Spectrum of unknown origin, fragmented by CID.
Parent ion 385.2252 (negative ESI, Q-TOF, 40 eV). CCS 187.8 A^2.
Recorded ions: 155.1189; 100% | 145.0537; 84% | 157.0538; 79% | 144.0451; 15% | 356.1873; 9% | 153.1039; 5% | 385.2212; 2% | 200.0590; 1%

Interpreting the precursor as [M-H]- gives M = 385.2252 + 1.0073, i.e. 386.2325 Da.
Accurate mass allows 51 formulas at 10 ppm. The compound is C21H30N4O3 (+1.8 ppm, 9 rings plus double bonds).
Product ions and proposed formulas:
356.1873 C19H24N4O3-, loss of C2H5
155.1189 C8H15N2O-, loss of C13H14N2O2
153.1039 C8H13N2O-, loss of C13H16N2O2
144.0451 C9H6NO-, loss of C12H23N3O2
Annotation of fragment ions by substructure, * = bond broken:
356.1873 *Oc1cccc2[nH]cc(CCNC(=O)N3CCCC(CNC(C)=O)C3)c12
155.1189 *N1CCCC(CNC(C)=O)C1
153.1039 *N1CCCC(CNC(C)=O)C1
Best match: 3-(acetamidomethyl)-N-[2-(4-ethoxy-1H-indol-3-yl)ethyl]piperidine-1-carboxamide (C21H30N4O3), SMILES CCOc1cccc2[nH]cc(CCNC(=O)N3CCCC(CNC(C)=O)C3)c12
